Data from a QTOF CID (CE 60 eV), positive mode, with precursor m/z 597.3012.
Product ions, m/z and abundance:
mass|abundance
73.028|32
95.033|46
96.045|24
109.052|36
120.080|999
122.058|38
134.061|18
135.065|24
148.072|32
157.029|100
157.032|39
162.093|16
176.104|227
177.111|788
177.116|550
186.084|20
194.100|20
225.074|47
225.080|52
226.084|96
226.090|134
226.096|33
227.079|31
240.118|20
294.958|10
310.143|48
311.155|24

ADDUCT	[2M+Na]+
FORMULA	C14H25NO3S
PRECURSOR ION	C28H50N2NaO6S2+
GROUPS	amide
SMILES	CC1OCCC1S(=O)C(C)C(=O)NC1CCCCC1
NAME	N-cyclohexyl-2-[(2-methyloxolan-3-yl)sulfinyl]propanamide
